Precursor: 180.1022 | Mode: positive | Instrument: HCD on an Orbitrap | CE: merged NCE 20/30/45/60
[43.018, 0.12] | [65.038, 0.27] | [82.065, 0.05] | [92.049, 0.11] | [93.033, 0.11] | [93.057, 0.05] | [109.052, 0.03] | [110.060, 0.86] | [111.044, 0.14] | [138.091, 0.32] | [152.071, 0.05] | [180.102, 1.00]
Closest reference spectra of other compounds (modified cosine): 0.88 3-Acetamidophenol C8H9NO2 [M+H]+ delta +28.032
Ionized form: [M+H]+
Possible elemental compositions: C10H13NO2 (+1.6 ppm), C7H14FNO3 (-4.7 ppm)
Give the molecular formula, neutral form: C10H13NO2
Formula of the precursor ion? C10H14NO2+
What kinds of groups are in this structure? amide, benzene ring
Predicted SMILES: CCOc1ccc(NC(C)=O)cc1
Which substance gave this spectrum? phenacetin
